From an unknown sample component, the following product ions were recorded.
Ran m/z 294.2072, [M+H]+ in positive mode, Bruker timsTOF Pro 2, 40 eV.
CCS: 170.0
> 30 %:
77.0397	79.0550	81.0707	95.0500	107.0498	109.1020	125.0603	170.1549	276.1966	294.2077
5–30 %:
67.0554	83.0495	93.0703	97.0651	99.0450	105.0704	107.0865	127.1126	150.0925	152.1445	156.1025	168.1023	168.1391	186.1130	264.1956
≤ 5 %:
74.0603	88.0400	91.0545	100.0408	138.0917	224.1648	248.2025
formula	C17H27NO3
smiles	O=C(C1CC12CCOC2)N1CCOC2(CCCCCC2)C1
